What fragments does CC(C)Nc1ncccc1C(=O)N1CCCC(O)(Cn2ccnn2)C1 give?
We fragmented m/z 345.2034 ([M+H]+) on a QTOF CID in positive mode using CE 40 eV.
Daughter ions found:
m/z 93.0452 [7] [C5H5N2+]  96.0810 [3] [C6H10N+]  121.0400 [26] [C6H5N2O+]  121.0767 [2] [C7H9N2+]  123.0556 [3] [C6H7N2O+]  145.0763 [100] [C9H9N2+]  163.0869 [59] [C9H11N2O+].
Ion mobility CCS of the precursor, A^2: 175.5
